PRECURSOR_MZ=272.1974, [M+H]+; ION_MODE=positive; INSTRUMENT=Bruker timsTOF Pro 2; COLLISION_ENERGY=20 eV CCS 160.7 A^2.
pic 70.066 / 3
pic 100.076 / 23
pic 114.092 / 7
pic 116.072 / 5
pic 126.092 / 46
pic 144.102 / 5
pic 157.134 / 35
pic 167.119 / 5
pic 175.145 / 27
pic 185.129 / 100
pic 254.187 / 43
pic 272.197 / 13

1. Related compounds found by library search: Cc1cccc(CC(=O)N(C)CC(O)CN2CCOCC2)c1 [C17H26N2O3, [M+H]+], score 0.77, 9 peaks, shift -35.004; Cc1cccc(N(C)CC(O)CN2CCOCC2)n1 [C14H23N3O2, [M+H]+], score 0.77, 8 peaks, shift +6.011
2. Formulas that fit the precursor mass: C13H25N3O3 (+2.0 ppm), C11H22FN7 (-7.2 ppm), C13H25F4N (-8.1 ppm)
3. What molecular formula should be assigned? C13H25N3O3
4. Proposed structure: CN(CC(O)CN1CCOCC1)C(=O)C1CCCN1
